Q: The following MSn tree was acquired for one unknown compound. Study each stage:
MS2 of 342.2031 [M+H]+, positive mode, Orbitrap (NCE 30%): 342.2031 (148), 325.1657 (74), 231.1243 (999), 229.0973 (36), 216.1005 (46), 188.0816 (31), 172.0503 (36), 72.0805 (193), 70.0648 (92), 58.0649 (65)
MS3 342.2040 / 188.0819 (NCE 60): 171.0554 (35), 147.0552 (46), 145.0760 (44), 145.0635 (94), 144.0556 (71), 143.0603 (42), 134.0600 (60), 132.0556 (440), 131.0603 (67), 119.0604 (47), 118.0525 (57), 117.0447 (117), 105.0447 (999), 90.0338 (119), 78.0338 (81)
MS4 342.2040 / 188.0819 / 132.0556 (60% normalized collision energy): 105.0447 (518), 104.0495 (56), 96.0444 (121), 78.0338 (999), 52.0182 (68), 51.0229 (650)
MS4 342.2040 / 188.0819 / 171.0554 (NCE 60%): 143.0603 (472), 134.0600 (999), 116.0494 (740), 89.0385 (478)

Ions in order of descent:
C17H24N7O+, minus C7H14N4 gives C10H10N3O+, minus C3H4O gives C7H6N3+
C17H24N7O+, minus C7H14N4 gives C10H10N3O+, minus H3N gives C10H7N2O+
Formula	C17H23N7O
Smiles	CC(C)c1n[nH]c(CN2CCN(c3cccc4[nH]c(=O)[nH]c34)CC2)n1
